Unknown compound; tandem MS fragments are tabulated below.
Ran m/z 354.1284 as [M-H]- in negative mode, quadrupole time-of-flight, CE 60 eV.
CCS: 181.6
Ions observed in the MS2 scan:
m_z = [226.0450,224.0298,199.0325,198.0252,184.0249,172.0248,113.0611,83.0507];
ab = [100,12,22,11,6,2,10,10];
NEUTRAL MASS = 355.1354
PRECURSOR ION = C19H20N3O2S-
FORMULA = C19H21N3O2S
RDBE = 11
GROUPS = alcohol, aniline nitrogen, benzene ring, thiophene, pyrimidine
NAME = {4-[({5-phenylthieno[2,3-d]pyrimidin-4-yl}amino)methyl]oxan-4-yl}methanol
SMILES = OCC1(CNc2ncnc3scc(-c4ccccc4)c23)CCOCC1
